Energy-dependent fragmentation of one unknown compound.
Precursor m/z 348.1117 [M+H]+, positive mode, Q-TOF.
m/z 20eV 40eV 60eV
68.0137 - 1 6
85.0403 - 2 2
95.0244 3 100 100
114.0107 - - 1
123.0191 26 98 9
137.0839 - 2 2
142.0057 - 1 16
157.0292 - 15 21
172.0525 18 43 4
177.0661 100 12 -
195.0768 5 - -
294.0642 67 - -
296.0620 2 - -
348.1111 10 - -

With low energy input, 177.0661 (C9H9N2O2+) is the prominent product ion; with high energy input, 95.0244 (C4H3N2O+) is.
Formula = C17H18ClN3O3
Smiles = COc1ccc(Cl)cc1N(C)C(=O)c1cnc(OCC2CC2)cn1
